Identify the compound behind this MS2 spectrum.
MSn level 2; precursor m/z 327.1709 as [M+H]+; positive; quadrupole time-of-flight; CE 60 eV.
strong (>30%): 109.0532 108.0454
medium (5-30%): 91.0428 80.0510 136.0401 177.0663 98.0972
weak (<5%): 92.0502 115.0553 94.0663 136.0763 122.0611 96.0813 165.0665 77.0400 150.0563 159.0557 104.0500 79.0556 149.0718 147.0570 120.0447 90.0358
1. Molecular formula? C19H22N2O3
2. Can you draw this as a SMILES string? C1CCC(COc2ccccc2)CN1C(=O)c1cc(C)nc(O)c1
3. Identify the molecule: 6-methyl-4-[3-(phenoxymethyl)piperidine-1-carbonyl]pyridin-2-ol
